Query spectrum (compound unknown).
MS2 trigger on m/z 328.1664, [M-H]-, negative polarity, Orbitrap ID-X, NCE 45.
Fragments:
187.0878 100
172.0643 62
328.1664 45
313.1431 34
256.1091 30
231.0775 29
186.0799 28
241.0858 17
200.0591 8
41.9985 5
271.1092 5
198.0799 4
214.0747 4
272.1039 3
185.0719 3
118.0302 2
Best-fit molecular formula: C18H23N3O3. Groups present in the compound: amide; methoxy; benzene ring; morpholine; imidazole. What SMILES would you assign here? c1(OC)cccc(-c2nc(C(=O)N3CCOCC3(C)C)c(C)[nH]2)c1.
